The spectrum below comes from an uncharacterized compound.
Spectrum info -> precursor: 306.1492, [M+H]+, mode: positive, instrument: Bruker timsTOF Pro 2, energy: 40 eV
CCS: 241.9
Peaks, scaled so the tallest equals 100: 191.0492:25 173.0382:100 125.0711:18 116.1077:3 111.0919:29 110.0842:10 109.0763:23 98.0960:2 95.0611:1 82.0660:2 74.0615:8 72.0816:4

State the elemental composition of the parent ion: C12H24N3O4S+. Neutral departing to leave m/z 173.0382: C6H15NO2. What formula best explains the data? C12H23N3O4S. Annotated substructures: alcohol, sulfonamide, pyrazole. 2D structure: Cc1nn(C)c(C)c1S(=O)(=O)N(CC(O)CO)C(C)C.
